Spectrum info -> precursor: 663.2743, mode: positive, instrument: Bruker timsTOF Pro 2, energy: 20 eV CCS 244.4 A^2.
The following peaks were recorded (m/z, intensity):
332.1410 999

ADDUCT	[2M+H]+
FORMULA	C17H18FN3O3
